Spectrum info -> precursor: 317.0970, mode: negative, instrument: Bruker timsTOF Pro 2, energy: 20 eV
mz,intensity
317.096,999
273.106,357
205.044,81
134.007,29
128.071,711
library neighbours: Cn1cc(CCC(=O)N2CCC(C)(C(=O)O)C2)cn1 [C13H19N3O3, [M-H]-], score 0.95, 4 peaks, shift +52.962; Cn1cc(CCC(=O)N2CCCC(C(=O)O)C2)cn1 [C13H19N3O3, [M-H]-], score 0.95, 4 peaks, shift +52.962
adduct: [M-H]-
candidate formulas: C16H18N2O3S (+1.5 ppm), C15H20ClFO4 (+2.7 ppm), C8H22N4O5S2 (+3.5 ppm), C9H12F6N6 (+4.8 ppm); 64 CHNOPSFCl formulas within 10 ppm
formula: C16H18N2O3S
precursor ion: C16H17N2O3S-
fragments: 273.106 C15H17N2OS-; 205.044 C10H9N2OS-; 128.071 C6H10NO2-
neutral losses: CO2 (carbon dioxide) to 273.106
smiles: CC1(C(=O)O)CCN(C(=O)CCc2nc3ccccc3s2)C1
